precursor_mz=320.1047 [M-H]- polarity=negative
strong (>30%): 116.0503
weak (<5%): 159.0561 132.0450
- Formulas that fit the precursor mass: C18H15N3O3 (+2.0 ppm), C18H15F4N (-6.5 ppm), C15H19N3O3S (-8.5 ppm); 51 CHNOPSFCl formulas within 10 ppm
- Chemical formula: C18H15N3O3
- What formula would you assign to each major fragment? 116.0503 C8H6N-
- Loss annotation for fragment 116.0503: C10H8N2O3
- How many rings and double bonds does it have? 13
- Translate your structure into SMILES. Cc1ccc(C(=O)O)cc1NC(=O)c1ccccc1-n1cccn1
- Which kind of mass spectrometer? Bruker timsTOF Pro 2
- CE: 60 eV
- Collision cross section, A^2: 175.4
